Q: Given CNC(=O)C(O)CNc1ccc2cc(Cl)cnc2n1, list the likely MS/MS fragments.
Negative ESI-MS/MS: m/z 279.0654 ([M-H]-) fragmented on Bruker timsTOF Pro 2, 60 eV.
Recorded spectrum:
-----
204.034, int 3
202.020, int 5
192.036, int 5
179.029, int 3
178.017, int 43
177.024, int 6
157.050, int 3
156.056, int 34
151.006, int 25
142.040, int 5
140.025, int 5
129.045, int 100
115.043, int 3
115.033, int 4
115.027, int 8
91.032, int 4
-----
Collision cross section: 160.6
